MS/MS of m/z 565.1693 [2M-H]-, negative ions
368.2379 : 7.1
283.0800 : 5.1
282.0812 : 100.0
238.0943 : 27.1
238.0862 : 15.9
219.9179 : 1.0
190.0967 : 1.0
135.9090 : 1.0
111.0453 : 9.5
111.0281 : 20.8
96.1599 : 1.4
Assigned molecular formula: C13H17NO4S
Give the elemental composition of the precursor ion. C26H33N2O8S2-
Fragment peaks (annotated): 282.0812 C13H16NO4S-, 111.0453 C6H7O2-, 111.0281 C6H7S-
Q: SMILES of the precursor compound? CCc1ccc(C(=O)N2CCOCC2CC(=O)O)s1
Instrument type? Bruker timsTOF Pro 2
Energy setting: 20/40/60 eV combined
Collision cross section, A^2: 227.1
